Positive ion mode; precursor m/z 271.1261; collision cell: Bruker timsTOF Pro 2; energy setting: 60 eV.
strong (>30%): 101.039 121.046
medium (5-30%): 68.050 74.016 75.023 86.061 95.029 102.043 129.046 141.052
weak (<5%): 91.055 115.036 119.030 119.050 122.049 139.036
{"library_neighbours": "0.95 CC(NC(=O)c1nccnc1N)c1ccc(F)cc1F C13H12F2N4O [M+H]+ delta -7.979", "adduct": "[M+H]+", "neutral_mass": "270.1180", "candidate_formulas": "C15H20ClFO (+0.6 ppm), C13H16F2N2O2 (+3.1 ppm), C12H21ClF2O2 (-3.7 ppm); 21 CHNOPSFCl formulas within 10 ppm", "formula": "C13H16F2N2O2", "fragments": "141.052 C8H7F2+; 101.039 C8H5+; 95.029 C6H4F+; 91.055 C7H7+; 86.061 C4H8NO+; 75.023 C6H3+; 74.016 C6H2+; 68.050 C4H6N+", "name": "N-[1-(2,4-difluorophenyl)ethyl]-4-hydroxypyrrolidine-2-carboxamide", "smiles": "CC(NC(=O)C1CC(O)CN1)c1ccc(F)cc1F"}
